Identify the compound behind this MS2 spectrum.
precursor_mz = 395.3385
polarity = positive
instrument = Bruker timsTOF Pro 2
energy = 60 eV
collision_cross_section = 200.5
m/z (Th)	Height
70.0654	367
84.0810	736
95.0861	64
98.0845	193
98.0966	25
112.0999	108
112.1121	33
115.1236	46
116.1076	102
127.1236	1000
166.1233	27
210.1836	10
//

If [M+H]+ is correct, the neutral compound is 395.3385 - 1.0073 = 394.3312 Da.
Exam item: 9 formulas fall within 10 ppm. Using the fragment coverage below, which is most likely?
C15H42N10S -0.6 ppm, 93%
C22H42N4O2 +1.1 ppm, 100%
C15H39FN10O +5.0 ppm, 97%
C18H38N10 +7.9 ppm, 96%
C27H42N2 -9.1 ppm, 95%
C22H42N4O2 is favoured by the fragmentation data (+1.1 ppm; RDBE 4).
Given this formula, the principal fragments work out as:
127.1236 C7H15N2+, loss of C15H28N2O2
112.0999 C6H12N2+, loss of C16H31N2O2
98.0845 C5H10N2+, loss of C17H33N2O2
84.0810 C5H10N+, loss of C17H33N3O2
70.0654 C4H8N+, loss of C18H35N3O2
Here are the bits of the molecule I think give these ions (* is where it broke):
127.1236 *CN1CCN(CC)CC1
112.0999 *N1CCN(CC)CC1
Everything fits N-{[1-(2,2-dimethylmorpholin-4-yl)cyclohexyl]methyl}-3-(4-ethylpiperazin-1-yl)propanamide, C22H42N4O2, SMILES CCN1CCN(CCC(=O)NCC2(N3CCOC(C)(C)C3)CCCCC2)CC1.
